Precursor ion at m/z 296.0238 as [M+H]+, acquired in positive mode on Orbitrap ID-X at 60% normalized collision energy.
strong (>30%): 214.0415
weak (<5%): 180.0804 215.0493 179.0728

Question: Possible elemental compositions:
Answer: C14H11Cl2NO2 (-0.5 ppm), C10H6FN5O3S (-3.4 ppm), C9H11Cl2F4NO (+3.9 ppm); 29 CHNOPSFCl formulas within 5 ppm
Question: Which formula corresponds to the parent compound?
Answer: C14H11Cl2NO2
Question: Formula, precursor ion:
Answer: C14H12Cl2NO2+
Question: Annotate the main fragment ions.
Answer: 214.0415 C13H9ClN+
Question: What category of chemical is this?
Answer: Benzene and substituted derivatives / Halobenzenes
Question: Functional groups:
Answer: carboxylic acid, aniline nitrogen, benzene ring, aryl chloride
Question: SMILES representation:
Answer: O=C(O)Cc1ccccc1Nc1c(Cl)cccc1Cl
Question: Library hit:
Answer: diclofenac
